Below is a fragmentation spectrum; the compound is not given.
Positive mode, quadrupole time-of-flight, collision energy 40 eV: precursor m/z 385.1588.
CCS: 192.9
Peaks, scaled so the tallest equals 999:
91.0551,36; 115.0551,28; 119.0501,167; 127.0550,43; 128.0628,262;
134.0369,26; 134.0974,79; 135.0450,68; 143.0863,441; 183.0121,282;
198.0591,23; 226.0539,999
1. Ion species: [M+H]+
2. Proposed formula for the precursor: C21H25N2O3S+
3. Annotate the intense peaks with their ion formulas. 226.0539 C10H12NO3S+; 183.0121 C8H7O3S+; 143.0863 C11H11+; 128.0628 C10H8+; 127.0550 C10H7+; 119.0501 C8H7O+; 91.0551 C7H7+
4. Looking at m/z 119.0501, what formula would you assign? C8H7O+
5. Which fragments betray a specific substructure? 91.0551 = benzyl/tropylium
6. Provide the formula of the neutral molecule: C21H24N2O3S
7. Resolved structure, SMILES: CCNS(=O)(=O)c1ccc(C)c(C(=O)N2CC3CCC2c2ccccc23)c1
